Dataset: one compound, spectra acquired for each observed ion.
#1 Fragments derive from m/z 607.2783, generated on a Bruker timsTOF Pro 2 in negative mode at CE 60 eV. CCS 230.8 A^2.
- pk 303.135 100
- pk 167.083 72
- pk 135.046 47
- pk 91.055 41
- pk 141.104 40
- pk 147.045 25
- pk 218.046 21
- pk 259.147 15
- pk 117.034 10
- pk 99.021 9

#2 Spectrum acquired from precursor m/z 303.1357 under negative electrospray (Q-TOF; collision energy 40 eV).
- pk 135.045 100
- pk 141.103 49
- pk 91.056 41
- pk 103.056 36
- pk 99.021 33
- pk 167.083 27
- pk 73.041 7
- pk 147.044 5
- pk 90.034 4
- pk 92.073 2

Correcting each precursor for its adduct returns 304.1428 from 607.2783 as [2M-H]-, 304.1430 from 303.1357 as [M-H]-.
Formula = C16H20N2O4
Fragments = from the [2M-H]- precursor, 303.135 C16H19N2O4-; 167.083 C8H11N2O2-; 141.104 C7H13N2O-; 135.046 C8H7O2-; 91.055 C7H7-
Smiles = O=C(Cc1cccc(C(=O)O)c1)NCC(=O)N1CCCCC1
Name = 3-({[2-oxo-2-(piperidin-1-yl)ethyl]carbamoyl}methyl)benzoic acid
